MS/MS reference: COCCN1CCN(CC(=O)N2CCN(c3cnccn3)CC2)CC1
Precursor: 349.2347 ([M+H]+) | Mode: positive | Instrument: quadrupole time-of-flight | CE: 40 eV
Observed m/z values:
70.066 ... 12 | 82.065 ... 4 | 97.076 ... 14 | 98.084 ... 100 | 114.092 ... 24 | 125.108 ... 11 | 142.110 ... 24 | 157.134 ... 96
CCS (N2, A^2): 188.1
